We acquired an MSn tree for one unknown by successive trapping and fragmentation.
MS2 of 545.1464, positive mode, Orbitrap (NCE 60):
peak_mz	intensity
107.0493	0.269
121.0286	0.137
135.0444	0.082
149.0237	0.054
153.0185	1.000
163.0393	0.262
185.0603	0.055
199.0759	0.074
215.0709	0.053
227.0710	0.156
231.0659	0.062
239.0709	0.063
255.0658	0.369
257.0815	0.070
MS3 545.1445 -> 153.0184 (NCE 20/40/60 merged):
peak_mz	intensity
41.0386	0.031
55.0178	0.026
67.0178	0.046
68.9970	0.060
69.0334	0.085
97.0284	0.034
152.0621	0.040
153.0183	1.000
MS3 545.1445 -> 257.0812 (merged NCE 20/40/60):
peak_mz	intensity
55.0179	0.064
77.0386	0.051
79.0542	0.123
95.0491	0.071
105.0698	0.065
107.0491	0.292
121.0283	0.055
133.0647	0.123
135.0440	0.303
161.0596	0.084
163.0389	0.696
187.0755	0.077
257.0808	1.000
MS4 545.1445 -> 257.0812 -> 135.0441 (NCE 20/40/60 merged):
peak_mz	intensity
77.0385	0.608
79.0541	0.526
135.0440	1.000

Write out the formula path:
C30H25O10+ -(C23H20O6)-> C7H5O4+
C30H25O10+ -(C15H12O6)-> C15H13O4+ -(C7H6O2)-> C8H7O2+
1. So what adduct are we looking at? [M+H]+
2. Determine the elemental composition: C30H24O10
3. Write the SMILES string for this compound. O=C1c2c(O)cc(O)cc2OC(c2ccc(O)cc2)C1c1c(O)cc(O)c2c1OC(c1ccc(O)cc1)C(O)C2
